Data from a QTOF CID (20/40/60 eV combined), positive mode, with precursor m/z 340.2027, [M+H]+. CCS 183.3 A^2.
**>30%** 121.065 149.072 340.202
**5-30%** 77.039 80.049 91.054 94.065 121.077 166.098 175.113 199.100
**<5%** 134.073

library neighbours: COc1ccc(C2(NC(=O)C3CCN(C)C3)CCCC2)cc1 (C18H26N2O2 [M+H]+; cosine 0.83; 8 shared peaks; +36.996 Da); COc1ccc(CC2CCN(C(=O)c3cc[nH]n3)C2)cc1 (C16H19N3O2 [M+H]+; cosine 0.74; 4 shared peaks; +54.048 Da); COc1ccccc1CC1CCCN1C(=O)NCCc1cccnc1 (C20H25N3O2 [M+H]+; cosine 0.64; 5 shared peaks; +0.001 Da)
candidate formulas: C13H25N9S (+0.2 ppm), C20H25N3O2 (+2.2 ppm), C18H30NO3P (-2.7 ppm), C18H24F3N3 (+9.4 ppm); 29 CHNOPSFCl formulas within 10 ppm
formula: C20H25N3O2
precursor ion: C20H26N3O2+
smiles: COc1ccc(C2(CNC(=O)c3cn(C)nc3C3CC3)CCC2)cc1
